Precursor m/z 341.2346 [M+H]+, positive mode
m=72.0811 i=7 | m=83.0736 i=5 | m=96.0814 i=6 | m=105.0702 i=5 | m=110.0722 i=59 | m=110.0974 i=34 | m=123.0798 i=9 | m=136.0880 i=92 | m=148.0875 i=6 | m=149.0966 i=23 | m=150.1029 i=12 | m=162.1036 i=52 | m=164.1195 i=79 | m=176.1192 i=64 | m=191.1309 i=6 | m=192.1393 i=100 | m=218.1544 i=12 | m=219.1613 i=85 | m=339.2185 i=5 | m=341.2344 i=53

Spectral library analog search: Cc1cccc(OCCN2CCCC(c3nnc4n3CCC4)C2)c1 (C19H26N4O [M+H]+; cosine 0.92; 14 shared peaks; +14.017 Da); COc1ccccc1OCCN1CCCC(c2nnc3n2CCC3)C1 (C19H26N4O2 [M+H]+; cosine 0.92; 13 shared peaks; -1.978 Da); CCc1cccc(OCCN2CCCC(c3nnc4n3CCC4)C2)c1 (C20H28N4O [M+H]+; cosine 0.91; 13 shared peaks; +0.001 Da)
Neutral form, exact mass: 340.2263
Formula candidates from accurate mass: C17H29FN4O2 (-0.4 ppm), C20H28N4O (+3.0 ppm), C16H34ClFN2O2 (-5.8 ppm), C14H33ClN4O3 (+9.4 ppm); 20 CHNOPSFCl formulas within 10 ppm
Anyone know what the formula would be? C20H28N4O
Which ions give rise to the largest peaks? 219.1613 C12H19N4+, 192.1393 C12H18NO+, 176.1192 C10H14N3+, 164.1195 C9H14N3+, 136.0880 C7H10N3+
Annotation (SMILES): Cc1ccc(C)c(OCCN2CCCC(c3nnc4n3CCC4)C2)c1
Structure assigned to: 1-[2-(2,5-dimethylphenoxy)ethyl]-3-{5H,6H,7H-pyrrolo[2,1-c][1,2,4]triazol-3-yl}piperidine
Instrument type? Bruker timsTOF Pro 2
CE: 40 eV
Collision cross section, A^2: 186.9
